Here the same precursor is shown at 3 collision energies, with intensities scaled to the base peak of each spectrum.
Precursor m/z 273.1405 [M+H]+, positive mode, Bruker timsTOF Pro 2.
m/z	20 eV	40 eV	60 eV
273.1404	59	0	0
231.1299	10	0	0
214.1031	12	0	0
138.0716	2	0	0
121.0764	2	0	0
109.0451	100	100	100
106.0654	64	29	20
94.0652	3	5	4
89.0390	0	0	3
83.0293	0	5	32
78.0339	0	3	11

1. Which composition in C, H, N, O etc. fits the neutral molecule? C16H17FN2O
2. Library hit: N-[(4-fluorophenyl)methyl]-N-[2-(pyridin-2-yl)ethyl]acetamide
3. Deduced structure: c1cccnc1CCN(Cc1ccc(F)cc1)C(C)=O
